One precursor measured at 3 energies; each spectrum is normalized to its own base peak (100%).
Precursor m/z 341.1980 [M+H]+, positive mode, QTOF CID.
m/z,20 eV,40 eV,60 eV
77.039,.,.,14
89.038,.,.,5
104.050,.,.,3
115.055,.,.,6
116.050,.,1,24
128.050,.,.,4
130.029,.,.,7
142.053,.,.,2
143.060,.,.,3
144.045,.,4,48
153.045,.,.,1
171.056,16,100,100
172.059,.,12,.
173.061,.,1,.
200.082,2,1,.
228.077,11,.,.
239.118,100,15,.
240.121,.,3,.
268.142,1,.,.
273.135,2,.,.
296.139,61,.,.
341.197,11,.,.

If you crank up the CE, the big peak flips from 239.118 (C15H15N2O+) to 171.056 (C10H7N2O+).
What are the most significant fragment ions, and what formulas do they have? 296.139 C17H18N3O2+; 239.118 C15H15N2O+; 228.077 C12H10N3O2+; 171.056 C10H7N2O+; 144.045 C9H6NO+; 116.050 C8H6N+; 77.039 C6H5+
Predicted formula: C19H24N4O2
Canonical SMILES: CN(C)C(=O)CNC(=O)c1cnn(C2CCCC2)c1-c1ccccc1
